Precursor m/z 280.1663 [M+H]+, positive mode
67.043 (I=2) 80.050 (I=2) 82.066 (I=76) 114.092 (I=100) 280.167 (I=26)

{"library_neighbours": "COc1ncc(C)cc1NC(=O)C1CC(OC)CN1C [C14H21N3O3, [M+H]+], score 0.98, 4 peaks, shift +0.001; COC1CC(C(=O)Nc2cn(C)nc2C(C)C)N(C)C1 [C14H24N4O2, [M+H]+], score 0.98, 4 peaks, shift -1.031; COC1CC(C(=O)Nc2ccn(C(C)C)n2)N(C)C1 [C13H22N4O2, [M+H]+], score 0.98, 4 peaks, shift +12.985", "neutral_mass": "279.1583", "formula": "C14H21N3O3", "rdbe": "6", "smiles": "COc1cc(CNC(=O)C2CC(OC)CN2C)ccn1", "name": "(2S,4S)-4-methoxy-N-[(2-methoxypyridin-4-yl)methyl]-1-methylpyrrolidine-2-carboxamide", "instrument": "Bruker timsTOF Pro 2", "collision_energy": "stepped 20/40/60 eV"}
